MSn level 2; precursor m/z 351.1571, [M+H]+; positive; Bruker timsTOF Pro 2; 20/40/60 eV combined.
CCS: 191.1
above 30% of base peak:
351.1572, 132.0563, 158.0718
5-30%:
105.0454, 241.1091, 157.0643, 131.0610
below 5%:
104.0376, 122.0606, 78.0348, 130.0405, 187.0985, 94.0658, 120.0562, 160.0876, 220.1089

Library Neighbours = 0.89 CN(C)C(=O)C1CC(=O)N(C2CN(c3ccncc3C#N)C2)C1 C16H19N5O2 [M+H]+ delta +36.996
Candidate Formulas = C12H23ClF4N4O (+0.5 ppm), C18H18N6O2 (+2.0 ppm), C20H24F2OS (-5.1 ppm), C9H25F2N6O2PS (+9.4 ppm); 73 CHNOPSFCl formulas within 10 ppm
Formula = C18H18N6O2
Fragments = 241.1091 C13H13N4O+, 158.0718 C9H8N3+, 132.0563 C7H6N3+, 131.0610 C8H7N2+, 122.0606 C7H8NO+, 105.0454 C6H5N2+, 104.0376 C6H4N2+, 78.0348 C5H4N+
Smiles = N#Cc1cnccc1N1CC(N2CC(c3nc(C4CC4)no3)CC2=O)C1
